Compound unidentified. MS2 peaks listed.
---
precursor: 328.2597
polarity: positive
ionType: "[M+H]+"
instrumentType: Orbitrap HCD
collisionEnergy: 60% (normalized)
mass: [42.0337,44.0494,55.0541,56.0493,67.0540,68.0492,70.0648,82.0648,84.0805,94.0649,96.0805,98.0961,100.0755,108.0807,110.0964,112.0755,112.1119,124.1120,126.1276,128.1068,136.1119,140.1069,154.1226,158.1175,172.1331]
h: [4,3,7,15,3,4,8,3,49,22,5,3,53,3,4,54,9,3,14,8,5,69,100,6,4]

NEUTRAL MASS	327.2522
PRECURSOR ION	C17H34N3O3+
FRAGMENTS	154.1226 C9H16NO+; 140.1069 C8H14NO+; 126.1276 C8H16N+; 112.0755 C6H10NO+; 100.0755 C5H10NO+; 94.0649 C6H8N+; 84.0805 C5H10N+; 56.0493 C3H6N+
DIAGNOSTIC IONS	100.0755 = methylene-morpholinium; 84.0805 = tetrahydropyridinium (piperidine type)
FORMULA	C17H33N3O3
RDBE	3
GROUPS	amide; alcohol; tertiary amine; piperidine; morpholine
SMILES	CC(C)N1CCC(C(=O)NCC(C)(O)CN2CCOCC2)CC1
